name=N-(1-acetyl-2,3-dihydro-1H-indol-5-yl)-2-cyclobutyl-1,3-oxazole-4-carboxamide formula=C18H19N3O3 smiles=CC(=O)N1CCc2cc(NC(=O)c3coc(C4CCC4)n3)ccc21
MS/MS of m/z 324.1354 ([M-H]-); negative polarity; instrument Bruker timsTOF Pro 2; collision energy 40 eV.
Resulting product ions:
94.029 | 14% [C5H4NO-]
122.062 | 9% [C7H8NO-]
157.040 | 4% [C9H5N2O-]
159.055 | 7% [C9H7N2O-]
175.086 | 7% [C10H11N2O-]
196.088 | 6% [C12H10N3-]
201.067 | 8% [C11H9N2O2-]
203.098 | 2%
208.086 | 4% [C13H10N3-]
240.111 | 3%
241.100 | 3% [C14H13N2O2-]
252.078 | 2% [C14H10N3O2-]
253.088 | 6%
296.104 | 100% [C16H14N3O3-]
